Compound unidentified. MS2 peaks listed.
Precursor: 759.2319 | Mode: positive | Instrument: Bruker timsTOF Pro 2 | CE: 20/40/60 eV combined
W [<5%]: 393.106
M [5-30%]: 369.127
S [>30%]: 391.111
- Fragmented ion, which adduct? [2M+Na]+
- Annotated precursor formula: C34H42F2N4NaO8S2+
- What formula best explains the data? C17H21FN2O4S
- Ring/double-bond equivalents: 8
- Suggested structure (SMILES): O=C1CCCN1CC(=O)N(Cc1ccccc1F)C1CCS(=O)(=O)C1
- Best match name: N-(1,1-dioxo-1lambda6-thiolan-3-yl)-N-[(2-fluorophenyl)methyl]-2-(2-oxopyrrolidin-1-yl)acetamide
